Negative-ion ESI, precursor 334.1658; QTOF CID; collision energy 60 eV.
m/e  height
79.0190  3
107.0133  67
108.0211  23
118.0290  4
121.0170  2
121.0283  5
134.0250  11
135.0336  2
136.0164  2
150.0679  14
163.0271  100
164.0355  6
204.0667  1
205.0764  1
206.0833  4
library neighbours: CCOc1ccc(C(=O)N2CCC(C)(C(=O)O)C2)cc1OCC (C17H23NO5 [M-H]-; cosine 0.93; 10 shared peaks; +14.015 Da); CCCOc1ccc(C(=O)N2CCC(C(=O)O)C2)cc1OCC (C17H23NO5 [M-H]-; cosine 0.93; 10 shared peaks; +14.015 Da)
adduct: [M-H]-
neutral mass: 335.1733
formula: C18H25NO5
fragments: 150.0679 C9H10O2-, 108.0211 C6H4O2-, 107.0133 C6H3O2-
smiles: CCCOc1ccc(C(=O)N2CCC(C(=O)O)C2)cc1OCCC
